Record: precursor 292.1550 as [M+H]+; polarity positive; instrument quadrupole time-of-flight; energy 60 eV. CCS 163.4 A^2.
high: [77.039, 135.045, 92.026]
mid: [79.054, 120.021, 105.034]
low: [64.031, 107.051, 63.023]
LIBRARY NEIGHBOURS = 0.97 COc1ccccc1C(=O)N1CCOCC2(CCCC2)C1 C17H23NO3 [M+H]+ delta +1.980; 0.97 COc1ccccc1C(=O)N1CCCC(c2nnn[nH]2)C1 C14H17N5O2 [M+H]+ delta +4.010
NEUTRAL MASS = 291.1471
FORMULA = C16H21NO4
DIAGNOSTIC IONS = 135.045 = methylenedioxybenzyl or methoxybenzoyl; 105.034 = benzoyl; 77.039 = phenyl
SMILES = O(C)c1ccccc1C(=O)N1CCCCC1CCC(=O)O
NAME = 3-[1-(2-methoxybenzoyl)piperidin-2-yl]propanoic acid
